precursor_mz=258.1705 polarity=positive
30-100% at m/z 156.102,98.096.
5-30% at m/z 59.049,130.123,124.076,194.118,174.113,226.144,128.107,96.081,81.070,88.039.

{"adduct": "[M+H]+", "candidate_formulas": "C13H23NO4 (+2.0 ppm), C14H19N5 (-3.2 ppm)", "formula": "C13H23NO4", "groups": "ester, amide, methoxy, piperidine", "smiles": "CCC(C(=O)OC)C(=O)N1CCC(C)C(OC)C1", "instrument": "Orbitrap ID-X", "collision_energy": "30% (normalized)"}
